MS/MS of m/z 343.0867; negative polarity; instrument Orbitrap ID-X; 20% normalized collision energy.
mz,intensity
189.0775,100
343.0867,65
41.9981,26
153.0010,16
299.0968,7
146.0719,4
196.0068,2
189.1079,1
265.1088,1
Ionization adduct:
[M-H]-
What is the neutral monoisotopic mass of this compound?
344.0943
Best-matching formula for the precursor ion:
C16H15N4O3S-
Note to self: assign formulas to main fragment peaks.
299.0968 C15H15N4OS-, 189.0775 C9H9N4O-, 153.0010 C7H5O2S-, 146.0719 C8H8N3-, 41.9981 CNO-
m/z 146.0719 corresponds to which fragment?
C8H8N3-
Identify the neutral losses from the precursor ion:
CO2 (carbon dioxide) to 299.0968
Are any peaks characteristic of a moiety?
41.9981 = cyanate
Based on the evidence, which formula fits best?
C16H16N4O3S
Number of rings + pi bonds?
11
Groups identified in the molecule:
carboxylic acid, amide, thiophene, pyrazole, pyrimidine
Give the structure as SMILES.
Cc1cc2ncc(C(=O)NC(CC(=O)O)c3cccs3)c(C)n2n1
